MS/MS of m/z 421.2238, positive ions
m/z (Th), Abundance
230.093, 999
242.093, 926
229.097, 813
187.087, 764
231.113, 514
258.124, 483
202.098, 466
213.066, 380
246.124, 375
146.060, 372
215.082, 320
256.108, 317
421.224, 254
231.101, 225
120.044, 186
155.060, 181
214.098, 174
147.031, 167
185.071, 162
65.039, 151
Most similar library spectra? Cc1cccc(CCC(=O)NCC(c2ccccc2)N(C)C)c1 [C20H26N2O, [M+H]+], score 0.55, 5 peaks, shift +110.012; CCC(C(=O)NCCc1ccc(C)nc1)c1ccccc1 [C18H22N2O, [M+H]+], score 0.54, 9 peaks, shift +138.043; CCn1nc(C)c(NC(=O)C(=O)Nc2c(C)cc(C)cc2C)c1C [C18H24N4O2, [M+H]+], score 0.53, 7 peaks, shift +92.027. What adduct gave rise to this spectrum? [M+H]+. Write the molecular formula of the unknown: C24H28N4O3. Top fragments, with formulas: 258.124 C14H16N3O2+, 242.093 C13H12N3O2+, 231.113 C13H15N2O2+, 230.093 C12H12N3O2+, 229.097 C13H13N2O2+, 213.066 C12H9N2O2+, 202.098 C11H12N3O+, 187.087 C11H11N2O+. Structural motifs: methoxy, aniline nitrogen, benzene ring, piperazine, pyrimidine. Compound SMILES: COc1cc2nc(C3CC3)nc(N3CCN(c4ccccc4OC)CC3)c2cc1OC. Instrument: Orbitrap ID-X, MSn scans merged into one pseudo-MS2. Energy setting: NCE 20/40/60 merged.
